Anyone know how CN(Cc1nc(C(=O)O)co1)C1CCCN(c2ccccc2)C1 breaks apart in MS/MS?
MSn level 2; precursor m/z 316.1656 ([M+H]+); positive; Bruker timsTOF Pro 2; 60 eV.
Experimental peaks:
mz,intensity
104.050,100
132.082,84
160.113,81
158.097,62
77.040,57
130.066,55
118.066,49
117.058,18
144.082,17
106.066,17
146.097,13
91.055,12
143.074,10
145.089,9
